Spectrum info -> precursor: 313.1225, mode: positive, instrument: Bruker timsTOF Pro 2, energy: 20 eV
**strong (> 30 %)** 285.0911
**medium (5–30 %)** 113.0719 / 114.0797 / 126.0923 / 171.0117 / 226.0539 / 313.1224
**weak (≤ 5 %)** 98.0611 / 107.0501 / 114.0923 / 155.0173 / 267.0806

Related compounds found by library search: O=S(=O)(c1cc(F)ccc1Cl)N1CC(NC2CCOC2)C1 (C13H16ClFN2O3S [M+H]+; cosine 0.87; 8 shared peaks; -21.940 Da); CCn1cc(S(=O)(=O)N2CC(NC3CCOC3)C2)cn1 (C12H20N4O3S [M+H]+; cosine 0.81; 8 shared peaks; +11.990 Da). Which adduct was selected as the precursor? [M+H]+. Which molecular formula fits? C14H20N2O4S. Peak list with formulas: 285.0911 C12H17N2O4S+; 171.0117 C7H7O3S+; 126.0923 C7H12NO+; 114.0797 C5H10N2O+; 113.0719 C5H9N2O+. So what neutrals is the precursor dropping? C2H4 (ethylene) to 285.0911. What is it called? 1-(4-methoxybenzenesulfonyl)-N-(oxolan-3-yl)azetidin-3-amine. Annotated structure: COc1ccc(S(=O)(=O)N2CC(NC3CCOC3)C2)cc1.
